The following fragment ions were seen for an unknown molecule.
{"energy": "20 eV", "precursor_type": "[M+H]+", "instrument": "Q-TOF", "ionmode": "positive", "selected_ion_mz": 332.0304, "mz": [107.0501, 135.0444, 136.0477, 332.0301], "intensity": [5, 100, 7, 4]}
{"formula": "C14H9ClF3NO3", "smiles": "O=C(O)c1ccc(Cn2cc(C(F)(F)F)cc(Cl)c2=O)cc1"}
